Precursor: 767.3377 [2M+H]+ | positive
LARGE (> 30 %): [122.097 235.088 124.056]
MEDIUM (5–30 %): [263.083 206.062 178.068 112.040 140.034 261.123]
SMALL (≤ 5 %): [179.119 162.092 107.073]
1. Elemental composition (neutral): C21H22FN3O3
2. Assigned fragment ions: 261.123 C14H17N2O3+; 206.062 C11H9FNO2+; 140.034 C6H6NO3+; 122.097 C8H12N+; 112.040 C5H6NO2+
3. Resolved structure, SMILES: Cc1cccc(NC(=O)CNC(=O)C2CC(=O)N(c3ccccc3F)C2)c1C
4. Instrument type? Bruker timsTOF Pro 2
5. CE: 60 eV
6. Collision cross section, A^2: 259.3
